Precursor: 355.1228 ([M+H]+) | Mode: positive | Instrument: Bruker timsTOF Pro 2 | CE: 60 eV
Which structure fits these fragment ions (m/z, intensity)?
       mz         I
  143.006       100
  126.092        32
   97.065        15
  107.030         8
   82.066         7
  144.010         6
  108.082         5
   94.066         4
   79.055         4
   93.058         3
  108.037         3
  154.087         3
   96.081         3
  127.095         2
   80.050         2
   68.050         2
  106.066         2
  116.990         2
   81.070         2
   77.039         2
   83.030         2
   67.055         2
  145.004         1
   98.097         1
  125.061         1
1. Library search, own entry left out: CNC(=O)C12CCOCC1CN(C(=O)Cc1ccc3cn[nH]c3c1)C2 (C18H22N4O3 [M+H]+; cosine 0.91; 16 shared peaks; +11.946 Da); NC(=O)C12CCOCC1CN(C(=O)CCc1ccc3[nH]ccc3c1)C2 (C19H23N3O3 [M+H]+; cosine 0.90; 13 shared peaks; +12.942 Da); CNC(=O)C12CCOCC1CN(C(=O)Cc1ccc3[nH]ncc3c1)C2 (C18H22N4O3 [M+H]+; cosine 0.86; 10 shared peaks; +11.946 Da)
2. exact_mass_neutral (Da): 354.1146
3. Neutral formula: C17H20ClFN2O3
4. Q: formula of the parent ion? C17H21ClFN2O3+
5. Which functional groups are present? amide; benzene ring; pyrrolidine; aryl fluoride; aryl chloride
6. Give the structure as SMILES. CNC(=O)C12CCOCC1CN(C(=O)Cc1ccc(F)cc1Cl)C2
7. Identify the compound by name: (3aR,7aR)-2-[2-(2-chloro-4-fluorophenyl)acetyl]-N-methyl-octahydropyrano[3,4-c]pyrrole-7a-carboxamide
